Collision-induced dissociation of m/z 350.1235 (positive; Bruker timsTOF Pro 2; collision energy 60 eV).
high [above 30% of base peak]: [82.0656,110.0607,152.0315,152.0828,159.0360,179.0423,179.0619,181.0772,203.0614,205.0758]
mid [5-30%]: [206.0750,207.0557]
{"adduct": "[M+H]+", "formula": "C16H14F3N5O", "smiles": "N#Cc1ccc(C(F)(F)F)c(N2CCC(c3cc(O)nc(N)n3)C2)c1"}
